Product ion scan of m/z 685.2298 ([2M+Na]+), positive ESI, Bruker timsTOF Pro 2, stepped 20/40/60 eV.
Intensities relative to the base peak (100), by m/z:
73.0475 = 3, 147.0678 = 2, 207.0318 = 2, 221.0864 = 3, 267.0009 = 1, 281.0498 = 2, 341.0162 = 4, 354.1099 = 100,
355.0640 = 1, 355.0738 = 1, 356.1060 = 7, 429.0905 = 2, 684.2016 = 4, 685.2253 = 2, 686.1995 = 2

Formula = C13H21N3O5S
Smiles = COC1CC(c2nc(C)no2)N(S(=O)(=O)CC2CCCO2)C1
Name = 5-[(2R,4S)-4-methoxy-1-[(oxolan-2-yl)methanesulfonyl]pyrrolidin-2-yl]-3-methyl-1,2,4-oxadiazole
